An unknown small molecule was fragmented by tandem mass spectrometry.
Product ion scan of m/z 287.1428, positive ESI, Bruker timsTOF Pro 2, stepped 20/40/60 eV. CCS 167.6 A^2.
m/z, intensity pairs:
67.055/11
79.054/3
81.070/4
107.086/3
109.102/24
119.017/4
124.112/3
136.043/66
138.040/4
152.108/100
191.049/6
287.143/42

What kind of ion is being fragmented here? [M+H]+
Neutral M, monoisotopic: 286.1351
Assign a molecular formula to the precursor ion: C13H23N2O3S+
What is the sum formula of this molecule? C13H22N2O3S
What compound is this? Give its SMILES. O=C(NCCC1=CCCCC1)NC1CCS(=O)(=O)C1
